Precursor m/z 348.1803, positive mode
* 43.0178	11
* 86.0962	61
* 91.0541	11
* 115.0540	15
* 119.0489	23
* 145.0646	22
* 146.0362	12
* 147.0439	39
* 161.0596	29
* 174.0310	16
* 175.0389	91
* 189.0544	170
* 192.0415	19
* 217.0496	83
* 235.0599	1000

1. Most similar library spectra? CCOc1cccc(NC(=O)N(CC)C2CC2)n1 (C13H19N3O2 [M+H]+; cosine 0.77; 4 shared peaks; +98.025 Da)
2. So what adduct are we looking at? [M+H]+
3. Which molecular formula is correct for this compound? C19H25NO5
4. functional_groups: ester, phenol, methoxy, tertiary amine, benzene ring, piperidine, furan
5. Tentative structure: CCOC(=O)c1c(C)oc2c(CN3CCCCC3)cc(OC)c(O)c12
6. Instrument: Orbitrap ID-X
7. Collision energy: 60% (normalized)
